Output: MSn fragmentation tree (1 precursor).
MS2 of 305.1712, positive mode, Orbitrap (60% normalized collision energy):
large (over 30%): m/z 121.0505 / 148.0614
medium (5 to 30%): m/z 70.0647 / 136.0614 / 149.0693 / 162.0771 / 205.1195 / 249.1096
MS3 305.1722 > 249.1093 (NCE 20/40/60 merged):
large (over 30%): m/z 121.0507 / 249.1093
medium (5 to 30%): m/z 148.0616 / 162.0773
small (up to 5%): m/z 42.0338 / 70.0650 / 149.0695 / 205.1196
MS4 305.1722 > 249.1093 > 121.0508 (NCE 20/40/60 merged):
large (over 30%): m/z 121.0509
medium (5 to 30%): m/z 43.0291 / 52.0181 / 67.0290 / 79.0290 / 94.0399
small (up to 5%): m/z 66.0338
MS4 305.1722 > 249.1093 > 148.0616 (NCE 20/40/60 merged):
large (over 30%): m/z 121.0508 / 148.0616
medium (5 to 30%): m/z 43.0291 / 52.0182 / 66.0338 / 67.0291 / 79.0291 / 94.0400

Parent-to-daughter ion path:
C14H21N6O2+ -(C4H8)-> C10H13N6O2+ -(C5H8N2O2)-> C5H5N4+
C14H21N6O2+ -(C4H8)-> C10H13N6O2+ -(C4H7NO2)-> C6H6N5+
ADDUCT	[M+H]+
FORMULA	C14H20N6O2
SMILES	CN(C(=O)OC(C)(C)C)C1CN(c2ccc3nncn3n2)C1
